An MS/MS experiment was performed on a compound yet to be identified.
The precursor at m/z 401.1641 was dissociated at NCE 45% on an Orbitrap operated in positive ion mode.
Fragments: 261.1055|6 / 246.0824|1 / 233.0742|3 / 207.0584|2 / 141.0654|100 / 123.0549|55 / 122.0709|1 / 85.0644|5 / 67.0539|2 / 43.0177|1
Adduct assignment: [M+H]+. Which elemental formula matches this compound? C20H24N4O3S. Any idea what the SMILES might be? COc1ccc(C)c2sc(N(CC3CCCO3)C(=O)c3cc(C)n(C)n3)nc12.
